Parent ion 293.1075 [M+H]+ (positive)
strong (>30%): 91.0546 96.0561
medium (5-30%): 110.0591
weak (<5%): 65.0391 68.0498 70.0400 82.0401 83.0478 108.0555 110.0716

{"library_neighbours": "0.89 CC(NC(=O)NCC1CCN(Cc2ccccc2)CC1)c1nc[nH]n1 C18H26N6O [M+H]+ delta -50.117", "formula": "C13H16N4O2S", "precursor_ion": "C13H17N4O2S+", "rdbe": "8", "smiles": "Cc1ccc(S(=O)(=O)N2CCC(c3nnc[nH]3)C2)cc1", "name": "3-[1-(4-methylbenzenesulfonyl)pyrrolidin-3-yl]-4H-1,2,4-triazole", "instrument": "Bruker timsTOF Pro 2", "collision_energy": "60 eV", "ccs": "167.4"}
